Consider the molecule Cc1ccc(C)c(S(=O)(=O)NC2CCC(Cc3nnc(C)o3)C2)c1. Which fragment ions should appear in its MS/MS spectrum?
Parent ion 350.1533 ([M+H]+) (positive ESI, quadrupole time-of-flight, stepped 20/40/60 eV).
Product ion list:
{77.0395 = 3 C6H5+; 79.0551 = 4 C6H7+; 99.0559 = 19 C4H7N2O+; 103.0550 = 3 C8H7+; 105.0706 = 18 C8H9+; 165.1032 = 100 C9H13N2O+; 206.1186 = 3; 350.1540 = 53 C17H24N3O3S+}
